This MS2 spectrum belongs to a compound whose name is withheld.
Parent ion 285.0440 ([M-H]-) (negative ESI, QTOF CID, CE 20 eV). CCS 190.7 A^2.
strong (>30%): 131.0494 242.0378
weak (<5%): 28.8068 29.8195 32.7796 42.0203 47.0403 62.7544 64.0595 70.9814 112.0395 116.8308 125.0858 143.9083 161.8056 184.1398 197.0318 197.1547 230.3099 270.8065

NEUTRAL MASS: 286.0524
PRECURSOR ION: C13H9N4O2S-
FRAGMENTS: 242.0378 C12H8N3OS-
NEUTRAL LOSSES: CHNO (isocyanic acid) to 242.0378
FORMULA: C13H10N4O2S
RDBE: 11
GROUPS: urea; benzene ring; thiophene
SMILES: NC(=O)Nc1ccc(-c2noc(-c3ccsc3)n2)cc1
